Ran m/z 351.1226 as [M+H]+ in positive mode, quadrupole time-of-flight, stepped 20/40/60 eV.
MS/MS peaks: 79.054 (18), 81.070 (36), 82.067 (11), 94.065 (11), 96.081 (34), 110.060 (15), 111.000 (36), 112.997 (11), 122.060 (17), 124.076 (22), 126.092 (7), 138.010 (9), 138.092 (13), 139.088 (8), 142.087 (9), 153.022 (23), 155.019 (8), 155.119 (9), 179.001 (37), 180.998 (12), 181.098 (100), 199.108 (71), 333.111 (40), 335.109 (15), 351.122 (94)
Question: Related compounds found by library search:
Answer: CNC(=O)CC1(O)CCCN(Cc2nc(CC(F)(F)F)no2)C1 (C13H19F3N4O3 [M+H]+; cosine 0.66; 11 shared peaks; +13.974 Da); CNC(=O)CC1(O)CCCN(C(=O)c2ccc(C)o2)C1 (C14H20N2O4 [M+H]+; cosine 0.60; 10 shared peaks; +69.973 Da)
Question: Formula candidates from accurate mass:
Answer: C9H19ClN10OS (+0.2 ppm), C19H20F2O2S (+0.3 ppm), C16H19ClN4O3 (+2.2 ppm), C10H20ClN8O2P (+5.1 ppm), C10H19F4N4O3P (+6.4 ppm); 101 CHNOPSFCl formulas within 10 ppm
Question: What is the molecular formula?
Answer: C16H19ClN4O3
Question: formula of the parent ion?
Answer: C16H20ClN4O3+
Question: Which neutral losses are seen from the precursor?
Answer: H2O (water) to 333.111
Question: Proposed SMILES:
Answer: CNC(=O)CC1(O)CCCN(c2nc(-c3cccc(Cl)c3)no2)C1
